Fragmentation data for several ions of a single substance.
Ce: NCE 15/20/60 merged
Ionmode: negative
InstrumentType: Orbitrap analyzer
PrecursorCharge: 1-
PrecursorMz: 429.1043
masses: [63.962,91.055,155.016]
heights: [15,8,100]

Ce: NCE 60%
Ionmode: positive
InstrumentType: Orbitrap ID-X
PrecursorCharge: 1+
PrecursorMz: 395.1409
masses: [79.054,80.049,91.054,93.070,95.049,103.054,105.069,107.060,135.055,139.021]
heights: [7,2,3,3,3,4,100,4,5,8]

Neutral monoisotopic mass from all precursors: 394.1349 from 429.1043 as [M+Cl]-, 394.1336 from 395.1409 as [M+H]+.
Based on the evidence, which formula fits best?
C22H22N2O3S
Fragment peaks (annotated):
from the [M+H]+ precursor, 139.021 C7H7OS+, 135.055 C7H7N2O+, 105.069 C8H9+, 103.054 C8H7+, 79.054 C6H7+
Putative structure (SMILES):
Cc1ccc(COc2cccc(C=NNS(=O)(=O)c3ccc(C)cc3)c2)cc1
